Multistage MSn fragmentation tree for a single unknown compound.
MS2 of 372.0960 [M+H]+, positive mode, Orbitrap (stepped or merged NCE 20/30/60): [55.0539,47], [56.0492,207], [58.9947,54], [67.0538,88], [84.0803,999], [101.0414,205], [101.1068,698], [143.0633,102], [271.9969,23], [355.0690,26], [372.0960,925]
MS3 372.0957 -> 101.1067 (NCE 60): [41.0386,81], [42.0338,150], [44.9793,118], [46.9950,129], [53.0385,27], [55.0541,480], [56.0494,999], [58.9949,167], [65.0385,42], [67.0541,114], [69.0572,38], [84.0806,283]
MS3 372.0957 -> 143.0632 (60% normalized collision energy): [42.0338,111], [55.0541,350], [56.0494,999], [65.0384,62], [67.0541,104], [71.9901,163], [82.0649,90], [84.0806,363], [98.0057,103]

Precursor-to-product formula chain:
C14H16F6N3S+ -(C9H3F6NS)-> C5H13N2+
C14H16F6N3S+ -(C8H5F6N)-> C6H11N2S+
formula	C14H15F6N3S
smiles	FC(F)(F)c1cc(NC(=S)NCC2CCCN2)cc(C(F)(F)F)c1
